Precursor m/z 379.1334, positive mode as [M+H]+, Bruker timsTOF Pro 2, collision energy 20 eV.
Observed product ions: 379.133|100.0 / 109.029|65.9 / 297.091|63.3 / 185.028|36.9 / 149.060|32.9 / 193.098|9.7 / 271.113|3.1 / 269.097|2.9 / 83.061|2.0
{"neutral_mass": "378.1249", "precursor_ion": "C18H23N2O5S+", "fragments": "297.091 C13H17N2O4S+, 193.098 C10H13N2O2+, 185.028 C8H9O3S+, 149.060 C9H9O2+, 109.029 C6H5O2+", "formula": "C18H22N2O5S", "rdbe": "9", "groups": "amide, sulfonamide, benzene ring, piperazine, furan", "smiles": "c1cc(S(=O)(=O)N2CCN(C(=O)c3occc3C)CC2)ccc1OCC"}
